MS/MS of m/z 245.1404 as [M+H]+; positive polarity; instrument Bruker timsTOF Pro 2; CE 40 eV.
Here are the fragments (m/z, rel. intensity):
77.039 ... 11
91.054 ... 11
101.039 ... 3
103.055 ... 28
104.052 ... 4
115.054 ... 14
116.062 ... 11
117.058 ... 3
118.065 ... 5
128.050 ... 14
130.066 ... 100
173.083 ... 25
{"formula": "C13H16N4O", "smiles": "CC(C)(O)Cn1nnnc1C=Cc1ccccc1"}
